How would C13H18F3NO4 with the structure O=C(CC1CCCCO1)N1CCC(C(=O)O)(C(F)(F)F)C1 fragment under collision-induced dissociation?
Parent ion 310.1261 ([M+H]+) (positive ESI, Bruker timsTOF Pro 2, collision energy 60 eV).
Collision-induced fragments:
peak 77.0207 I=32 C3H3F2+
peak 79.0550 I=19
peak 81.0712 I=13 C6H9+
peak 85.0656 I=73 C5H9O+
peak 91.0358 I=25 C4H5F2+
peak 98.0410 I=61
peak 109.0268 I=25 C4H4F3+
peak 118.0468 I=52 C5H6F2N+
peak 119.0313 I=16 C5H5F2O+
peak 132.0259 I=14 C5H4F2NO+
peak 138.0531 I=18 C5H7F3N+
peak 146.0420 I=100
CCS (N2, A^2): 227.6
